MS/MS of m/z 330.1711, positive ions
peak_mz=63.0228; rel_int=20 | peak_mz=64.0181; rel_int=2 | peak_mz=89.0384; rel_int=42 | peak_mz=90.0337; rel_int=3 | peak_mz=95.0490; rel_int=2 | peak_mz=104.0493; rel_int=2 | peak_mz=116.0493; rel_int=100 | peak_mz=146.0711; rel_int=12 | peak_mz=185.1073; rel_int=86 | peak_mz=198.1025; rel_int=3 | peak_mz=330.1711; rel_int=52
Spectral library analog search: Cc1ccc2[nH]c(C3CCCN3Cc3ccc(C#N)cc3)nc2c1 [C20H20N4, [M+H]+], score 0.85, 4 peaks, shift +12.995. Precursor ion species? [M+H]+. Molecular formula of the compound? C20H19N5. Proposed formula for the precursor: C20H20N5+. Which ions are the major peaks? 185.1073 C12H13N2+; 146.0711 C8H8N3+; 116.0493 C8H6N+; 89.0384 C7H5+; 63.0228 C5H3+. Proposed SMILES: c1(-c2ccccc2)n[nH]c(C2CCCN2Cc2ccc(C#N)cc2)n1. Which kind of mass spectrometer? Orbitrap ID-X, MSn scans merged into one pseudo-MS2. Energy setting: merged NCE 20/30/40/60.
